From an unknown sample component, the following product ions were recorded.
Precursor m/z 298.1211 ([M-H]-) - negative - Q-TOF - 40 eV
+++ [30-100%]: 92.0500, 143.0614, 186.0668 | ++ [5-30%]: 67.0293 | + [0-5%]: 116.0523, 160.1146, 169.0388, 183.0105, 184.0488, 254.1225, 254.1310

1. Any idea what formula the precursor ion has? C16H16N3O3-
2. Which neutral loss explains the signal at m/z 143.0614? C7H9NO3
3. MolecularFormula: C16H17N3O3
4. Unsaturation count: 10
5. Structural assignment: CC1(C(=O)O)CCN(C(=O)c2cncn2-c2ccccc2)C1
6. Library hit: 3-methyl-1-(1-phenyl-1H-imidazole-5-carbonyl)pyrrolidine-3-carboxylic acid
